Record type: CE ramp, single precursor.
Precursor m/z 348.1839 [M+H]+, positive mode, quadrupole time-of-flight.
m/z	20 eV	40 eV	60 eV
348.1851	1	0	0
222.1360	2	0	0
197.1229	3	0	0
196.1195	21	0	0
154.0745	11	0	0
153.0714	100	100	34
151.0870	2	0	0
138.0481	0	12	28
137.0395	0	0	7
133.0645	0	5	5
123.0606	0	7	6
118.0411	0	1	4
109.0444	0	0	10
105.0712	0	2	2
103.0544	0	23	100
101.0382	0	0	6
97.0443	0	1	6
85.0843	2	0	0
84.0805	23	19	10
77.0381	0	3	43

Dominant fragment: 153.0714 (C9H10FO+) at low energy, 103.0544 (C8H7+) at high energy.
FORMULA: C17H22FN5O2
SMILES: COc1cccc(F)c1C(C)NC(=O)c1cn(C2CCNCC2)nn1
